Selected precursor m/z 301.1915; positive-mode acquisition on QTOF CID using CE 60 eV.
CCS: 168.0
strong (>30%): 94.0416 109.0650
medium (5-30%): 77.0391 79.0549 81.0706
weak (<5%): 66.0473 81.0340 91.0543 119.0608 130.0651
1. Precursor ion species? [M+H]+
2. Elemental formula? C18H24N2O2
3. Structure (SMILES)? CCc1ccc(CNc2ccccc2N2CCC(O)CC2)o1
4. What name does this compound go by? 1-(2-{[(5-ethylfuran-2-yl)methyl]amino}phenyl)piperidin-4-ol
